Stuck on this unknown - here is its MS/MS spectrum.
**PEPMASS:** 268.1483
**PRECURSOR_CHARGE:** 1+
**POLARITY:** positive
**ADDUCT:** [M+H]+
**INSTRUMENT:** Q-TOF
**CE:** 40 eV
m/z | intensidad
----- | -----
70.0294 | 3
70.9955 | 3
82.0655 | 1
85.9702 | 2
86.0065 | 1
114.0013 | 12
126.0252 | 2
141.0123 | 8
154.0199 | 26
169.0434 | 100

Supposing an [M+H]+ ion, M works out to 268.1483 - 1.0073 = 267.1410 Da.
Of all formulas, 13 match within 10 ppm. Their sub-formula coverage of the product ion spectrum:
C13H21N3OS +1.8 ppm, 99%
C12H23ClFNO2 +3.3 ppm, 84%
C11H23FNO3P +4.0 ppm, 82%
Top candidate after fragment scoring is C13H21N3OS at +1.8 ppm with RDBE 5.
The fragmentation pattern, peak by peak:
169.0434 C7H9N2OS+, loss of C6H13N
154.0199 C6H6N2OS+, loss of C7H16N
141.0123 C5H5N2OS+, loss of C8H17N
Which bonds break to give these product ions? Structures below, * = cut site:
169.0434 *C(=O)Nc1sc(CC)nc1C
141.0123 *C(=O)Nc1sc(*)nc1C
Structure: CC(=C)CN(CC)C(=O)Nc1sc(CC)nc1C (C13H21N3OS).
Be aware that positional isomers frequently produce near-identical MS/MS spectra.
